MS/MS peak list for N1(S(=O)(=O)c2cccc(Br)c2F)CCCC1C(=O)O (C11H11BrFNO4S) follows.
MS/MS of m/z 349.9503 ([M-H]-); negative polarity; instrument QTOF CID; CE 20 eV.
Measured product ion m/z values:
peak_mz	intensity
349.948	0.09
234.907	1.00
172.940	0.47
170.946	0.04
112.040	0.13
78.919	0.10
Ion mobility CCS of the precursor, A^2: 164.1
